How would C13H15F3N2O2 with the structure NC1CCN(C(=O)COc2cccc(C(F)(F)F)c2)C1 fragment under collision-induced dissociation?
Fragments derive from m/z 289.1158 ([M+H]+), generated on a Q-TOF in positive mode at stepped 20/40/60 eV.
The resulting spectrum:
major (over 30%): 145.027, 289.116. moderate (5 to 30%): 95.030, 127.036, 128.095, 147.042, 173.033, 175.037, 229.098, 244.096, 249.104, 272.089. minor (up to 5%): 81.045, 82.065, 83.074, 111.069, 125.020, 163.038, 221.109, 261.085.
